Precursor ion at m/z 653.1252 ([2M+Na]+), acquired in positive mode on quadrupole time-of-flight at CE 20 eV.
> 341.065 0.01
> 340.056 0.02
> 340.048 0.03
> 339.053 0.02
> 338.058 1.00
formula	C15H13N3O3S
